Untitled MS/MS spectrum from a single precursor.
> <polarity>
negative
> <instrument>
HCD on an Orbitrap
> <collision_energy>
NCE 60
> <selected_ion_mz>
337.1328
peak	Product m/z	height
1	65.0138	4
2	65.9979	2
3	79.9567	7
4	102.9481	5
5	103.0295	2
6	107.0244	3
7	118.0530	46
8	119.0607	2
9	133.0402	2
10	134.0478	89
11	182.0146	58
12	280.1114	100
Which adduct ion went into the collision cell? [M-H]-. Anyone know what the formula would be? C15H22N4O3S. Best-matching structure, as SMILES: Cc1nnc(-c2c(C)[nH]c(C)c2S(=O)(=O)N2CCCC(C)C2)o1.
